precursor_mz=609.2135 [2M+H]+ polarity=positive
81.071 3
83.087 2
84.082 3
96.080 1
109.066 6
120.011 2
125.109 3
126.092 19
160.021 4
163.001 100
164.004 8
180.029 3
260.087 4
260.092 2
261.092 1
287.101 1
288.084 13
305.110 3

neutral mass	304.1035
formula	C13H15F3N2O3
diagnostic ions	84.082 = tetrahydropyridinium (piperidine type)
smiles	CC1(C)NC(=O)CCC1NC(=O)c1ccoc1C(F)(F)F
instrument	Bruker timsTOF Pro 2
collision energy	60 eV
ccs	227.2
